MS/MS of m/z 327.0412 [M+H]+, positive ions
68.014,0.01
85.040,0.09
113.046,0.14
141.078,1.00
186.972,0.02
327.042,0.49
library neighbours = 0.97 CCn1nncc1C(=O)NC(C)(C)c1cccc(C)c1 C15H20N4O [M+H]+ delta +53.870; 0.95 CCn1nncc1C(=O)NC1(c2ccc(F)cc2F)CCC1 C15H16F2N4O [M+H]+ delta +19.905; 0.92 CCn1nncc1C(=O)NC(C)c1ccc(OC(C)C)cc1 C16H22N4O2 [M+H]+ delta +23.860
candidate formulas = C13H12Cl2N4O2 (+0.6 ppm), C19H6F4O (-4.8 ppm), C13H17Cl2FO2S (+8.9 ppm); 111 CHNOPSFCl formulas within 10 ppm
formula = C13H12Cl2N4O2
precursor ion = C13H13Cl2N4O2+
fragments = 141.078 C5H9N4O+, 113.046 C3H5N4O+
smiles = CCn1nncc1C(=O)NC1COc2c1ccc(Cl)c2Cl
instrument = Bruker timsTOF Pro 2
collision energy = 20 eV
ccs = 177.3
